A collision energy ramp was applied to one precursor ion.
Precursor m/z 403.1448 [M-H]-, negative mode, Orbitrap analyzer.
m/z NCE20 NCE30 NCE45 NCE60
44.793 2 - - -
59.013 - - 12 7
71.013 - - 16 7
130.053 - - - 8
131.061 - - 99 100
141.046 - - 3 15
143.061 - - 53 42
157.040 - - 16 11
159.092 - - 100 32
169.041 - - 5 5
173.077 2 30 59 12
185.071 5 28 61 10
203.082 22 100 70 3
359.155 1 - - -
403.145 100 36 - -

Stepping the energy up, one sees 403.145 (C24H20FN2O3-) lose its lead to 131.061 (C8H7N2-).
fragments	203.082 C11H11N2O2-; 185.071 C11H9N2O-; 173.077 C12H10F-; 159.092 C10H11N2-; 157.040 C9H5N2O-; 143.061 C9H7N2-; 141.046 C9H5N2-; 131.061 C8H7N2-
formula	C24H21FN2O3
class	Benzenoids / Naphthalenes
smiles	CC(C(=O)Nc1cc(C#N)ccc1CCCC(=O)O)c1ccc(F)c2ccccc12
name	ONO-AE3-208
